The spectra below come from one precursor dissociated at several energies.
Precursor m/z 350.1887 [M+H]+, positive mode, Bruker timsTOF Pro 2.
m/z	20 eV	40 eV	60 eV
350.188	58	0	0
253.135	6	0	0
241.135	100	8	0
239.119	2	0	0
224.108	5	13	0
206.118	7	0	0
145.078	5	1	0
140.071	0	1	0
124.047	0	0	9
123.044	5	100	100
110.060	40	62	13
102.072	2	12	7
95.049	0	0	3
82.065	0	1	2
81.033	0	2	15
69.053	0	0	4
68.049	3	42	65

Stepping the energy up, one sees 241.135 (C12H18FN2O2+) lose its lead to 123.044 (C7H7O2+).
Deduce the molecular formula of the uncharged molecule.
C18H24FN3O3
Inferred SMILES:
Cc1cc(C(=O)NCC2CC(F)CN2Cc2c(C)noc2C)c(C)o1
